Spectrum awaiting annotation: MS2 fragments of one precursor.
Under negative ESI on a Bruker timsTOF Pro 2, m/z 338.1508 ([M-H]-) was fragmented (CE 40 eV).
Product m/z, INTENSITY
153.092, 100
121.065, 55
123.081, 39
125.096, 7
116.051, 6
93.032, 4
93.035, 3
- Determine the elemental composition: C19H21N3O3
- Which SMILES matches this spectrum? C(=O)(OC)C1(C(=O)Nc2cnn(-c3ccccc3)c2)CC2(CCC2)C1
- Substance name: methyl 2-[(1-phenyl-1H-pyrazol-4-yl)carbamoyl]spiro[3.3]heptane-2-carboxylate
